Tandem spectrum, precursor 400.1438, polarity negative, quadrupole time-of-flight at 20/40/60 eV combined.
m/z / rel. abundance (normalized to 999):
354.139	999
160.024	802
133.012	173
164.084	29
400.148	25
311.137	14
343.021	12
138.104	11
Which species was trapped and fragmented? [M+HCOO]-
Empirical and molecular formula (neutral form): C18H21N5OS
Neutral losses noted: CH2O2 (formic acid from the adduct) to 354.139
Total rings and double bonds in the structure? 11
Can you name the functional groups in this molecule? urea; benzene ring; pyrazole; thiazole
Which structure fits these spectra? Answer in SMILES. n1cc(C(C)NC(=O)NCc2nc(-c3ccccc3)cs2)c(C)n1C
